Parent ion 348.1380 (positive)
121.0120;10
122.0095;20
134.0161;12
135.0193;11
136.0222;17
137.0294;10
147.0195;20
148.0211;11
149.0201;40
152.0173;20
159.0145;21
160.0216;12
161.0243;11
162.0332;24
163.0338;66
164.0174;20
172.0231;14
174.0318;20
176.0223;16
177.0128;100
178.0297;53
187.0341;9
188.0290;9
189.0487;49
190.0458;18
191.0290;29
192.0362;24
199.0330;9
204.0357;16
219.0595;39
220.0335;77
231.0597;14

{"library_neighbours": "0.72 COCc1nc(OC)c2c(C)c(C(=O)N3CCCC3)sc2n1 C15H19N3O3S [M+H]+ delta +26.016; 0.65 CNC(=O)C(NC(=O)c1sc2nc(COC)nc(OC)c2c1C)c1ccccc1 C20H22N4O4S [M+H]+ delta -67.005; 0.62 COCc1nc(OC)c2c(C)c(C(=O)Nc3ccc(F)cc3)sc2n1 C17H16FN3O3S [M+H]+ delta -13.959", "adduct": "[M+H]+", "formula": "C17H21N3O3S", "fragments": "204.0357 C10H8N2OS+, 192.0362 C9H8N2OS+, 191.0290 C9H7N2OS+, 190.0458 C9H8N3S+, 188.0290 C9H6N3S+, 177.0128 C8H5N2OS+, 164.0174 C8H6NOS+, 163.0338 C8H7N2S+", "smiles": "COCc1nc(OC)c2c(C)c(C(=O)N3CCC34CCC4)sc2n1", "name": "1-[4-methoxy-2-(methoxymethyl)-5-methylthieno[2,3-d]pyrimidine-6-carbonyl]-1-azaspiro[3.3]heptane", "instrument": "Bruker timsTOF Pro 2", "collision_energy": "60 eV", "ccs": "186.7"}
